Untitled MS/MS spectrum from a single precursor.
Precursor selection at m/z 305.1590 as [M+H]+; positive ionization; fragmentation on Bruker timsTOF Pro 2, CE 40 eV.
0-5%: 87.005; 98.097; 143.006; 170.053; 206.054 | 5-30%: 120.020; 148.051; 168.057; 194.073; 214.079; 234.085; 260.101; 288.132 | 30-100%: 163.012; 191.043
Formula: C13H19F3N4O. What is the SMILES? CCn1cc(C(=O)N2CCNC(C)(C)C2)c(C(F)(F)F)n1.
